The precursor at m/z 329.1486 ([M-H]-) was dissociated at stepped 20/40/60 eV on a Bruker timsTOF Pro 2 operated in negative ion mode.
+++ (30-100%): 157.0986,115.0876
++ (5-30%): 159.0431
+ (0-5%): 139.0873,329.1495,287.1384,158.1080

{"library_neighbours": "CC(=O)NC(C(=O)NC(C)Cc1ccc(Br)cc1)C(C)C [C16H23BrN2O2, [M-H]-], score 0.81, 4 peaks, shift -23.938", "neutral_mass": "330.1555", "formula": "C16H21F3N2O2", "smiles": "CC(=O)NC(C(=O)NCCc1ccc(C(F)(F)F)cc1)C(C)C"}
